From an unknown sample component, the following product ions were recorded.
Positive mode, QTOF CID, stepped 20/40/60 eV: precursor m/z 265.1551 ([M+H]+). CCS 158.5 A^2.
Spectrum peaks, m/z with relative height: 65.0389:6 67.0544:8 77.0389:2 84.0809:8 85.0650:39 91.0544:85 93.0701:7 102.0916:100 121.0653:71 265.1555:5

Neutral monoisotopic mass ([M+H]+): 265.1551 - 1.0073 = 264.1478 Da
Of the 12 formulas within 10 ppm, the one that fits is C14H20N2O3 (+1.6 ppm, RDBE 6).
Observed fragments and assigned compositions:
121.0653 C8H9O+, loss of C6H12N2O2
102.0916 C5H12NO+, loss of C9H9NO2
93.0701 C7H9+, loss of C7H12N2O3
91.0544 C7H7+, loss of C7H14N2O3; benzyl/tropylium
85.0650 C5H9O+, loss of C9H12N2O2
84.0809 C5H10N+, loss of C9H11NO3
67.0544 C5H7+, loss of C9H14N2O3
Which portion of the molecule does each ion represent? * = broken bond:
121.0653 *Cc1ccccc1OC
102.0916 *NCC1CCCO1
93.0701 *Cc1ccccc1*
91.0544 *Cc1ccccc1*
We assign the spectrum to 1-[(2-methoxyphenyl)methyl]-3-[(oxolan-2-yl)methyl]urea, formula C14H20N2O3, SMILES COc1ccccc1CNC(=O)NCC1CCCO1.
